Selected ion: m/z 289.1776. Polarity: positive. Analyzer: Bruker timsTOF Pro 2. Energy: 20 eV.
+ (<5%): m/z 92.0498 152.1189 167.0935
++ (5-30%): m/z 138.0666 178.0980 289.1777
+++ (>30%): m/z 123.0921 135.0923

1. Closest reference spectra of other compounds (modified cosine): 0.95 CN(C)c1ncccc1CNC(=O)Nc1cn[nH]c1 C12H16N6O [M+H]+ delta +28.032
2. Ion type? [M+H]+
3. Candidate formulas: C16H23F3O (+0.8 ppm), C14H20N6O (+1.6 ppm), C16H29ClS (+8.6 ppm); 14 CHNOPSFCl formulas within 10 ppm
4. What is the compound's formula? C14H20N6O
5. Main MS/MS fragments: 178.0980 C9H12N3O+, 167.0935 C7H11N4O+, 138.0666 C6H8N3O+, 135.0923 C8H11N2+, 123.0921 C7H11N2+
6. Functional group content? urea, pyridine, pyrazole
7. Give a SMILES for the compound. N(Cc1cccnc1N(C)C)C(=O)Nc1cnn(CC)c1
